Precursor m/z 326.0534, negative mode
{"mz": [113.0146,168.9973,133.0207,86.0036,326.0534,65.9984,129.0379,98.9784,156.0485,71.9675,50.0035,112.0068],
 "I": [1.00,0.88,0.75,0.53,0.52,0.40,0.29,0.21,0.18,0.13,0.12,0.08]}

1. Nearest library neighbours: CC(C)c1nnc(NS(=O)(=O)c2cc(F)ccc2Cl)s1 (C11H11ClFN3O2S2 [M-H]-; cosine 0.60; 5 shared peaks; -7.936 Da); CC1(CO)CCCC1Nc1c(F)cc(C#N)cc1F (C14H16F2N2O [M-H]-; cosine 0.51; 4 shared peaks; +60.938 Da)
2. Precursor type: [M-H]-
3. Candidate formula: C14H15ClFN3OS
4. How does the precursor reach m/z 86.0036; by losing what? C8H14ClFN2OS
5. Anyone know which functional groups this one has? ketone, aniline nitrogen, benzene ring, thiazole, aryl fluoride, aryl chloride
6. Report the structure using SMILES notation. CC(C)(C)C(=O)c1sc(Nc2ccc(F)c(Cl)c2)nc1N
7. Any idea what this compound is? 1-[4-amino-2-(3-chloro-4-fluoroanilino)-1,3-thiazol-5-yl]-2,2-dimethyl-1-propanone
8. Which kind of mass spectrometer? Orbitrap ID-X, MSn scans merged into one pseudo-MS2
9. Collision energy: merged NCE 20/40/45/60
